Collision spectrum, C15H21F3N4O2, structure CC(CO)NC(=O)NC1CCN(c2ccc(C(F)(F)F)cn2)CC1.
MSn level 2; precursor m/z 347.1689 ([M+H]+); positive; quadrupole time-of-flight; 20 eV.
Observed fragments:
**above 30% of base peak** 272.101 [C12H13F3N3O+]
**5-30%** 76.076 [C3H10NO+]; 229.095 [C11H12F3N2+]; 246.122 [C11H15F3N3+]; 347.170 [C15H22F3N4O2+]
**below 5%** 175.048 [C7H6F3N2+]
CCS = 179.3
